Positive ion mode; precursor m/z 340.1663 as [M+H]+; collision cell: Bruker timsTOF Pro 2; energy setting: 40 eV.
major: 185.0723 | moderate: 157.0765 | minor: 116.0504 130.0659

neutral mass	339.1583
precursor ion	C19H22N3O3+
fragments	185.0723 C11H9N2O+, 157.0765 C10H9N2+, 116.0504 C8H6N+
formula	C19H21N3O3
rdbe	11
groups	carboxylic acid; amide; benzene ring; piperidine; pyrazole
smiles	c1cc(C(=O)N2CC3CCC2C(C(=O)O)C3)ccc1-n1ccc(C)n1
